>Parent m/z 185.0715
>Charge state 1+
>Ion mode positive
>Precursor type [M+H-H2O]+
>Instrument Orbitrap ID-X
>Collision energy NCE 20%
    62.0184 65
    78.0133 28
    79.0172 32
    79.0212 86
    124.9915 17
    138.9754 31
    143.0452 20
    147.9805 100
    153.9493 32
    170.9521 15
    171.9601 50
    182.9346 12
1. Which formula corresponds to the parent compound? C11H10N2O2
2. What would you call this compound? 5-benzyl-1H-pyrazole-3-carboxylic Acid
3. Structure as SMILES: O=C(O)c1cc(Cc2ccccc2)[nH]n1
